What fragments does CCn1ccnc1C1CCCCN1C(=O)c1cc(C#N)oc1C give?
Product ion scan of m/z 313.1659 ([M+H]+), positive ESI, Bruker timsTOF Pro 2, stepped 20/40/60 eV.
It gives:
  69.0447 : 3
  81.0448 : 4
  82.0524 : 3
  84.0809 : 6
  97.0764 : 13
  107.0611 : 5
  109.0762 : 3
  111.0920 : 3
  119.0609 : 3
  121.0764 : 8
  134.0241 : 90
  135.0921 : 11
  163.1235 : 16
  217.0973 : 3
  230.0929 : 9
  313.1664 : 100
Collision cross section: 178.6
